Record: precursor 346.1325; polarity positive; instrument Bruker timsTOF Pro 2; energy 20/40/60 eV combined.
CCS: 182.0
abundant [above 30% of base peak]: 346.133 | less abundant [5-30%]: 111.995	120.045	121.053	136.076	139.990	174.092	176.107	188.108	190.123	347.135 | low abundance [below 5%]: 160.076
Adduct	[M+H]+
Formula	C18H20ClN3O2
Groups	amide, methoxy, aniline nitrogen, benzene ring, pyridine, pyrrolidine, aryl chloride
Name	3-chloro-N-{[1-(2-methoxyphenyl)pyrrolidin-3-yl]methyl}pyridine-4-carboxamide
Smiles	COc1ccccc1N1CCC(CNC(=O)c2ccncc2Cl)C1
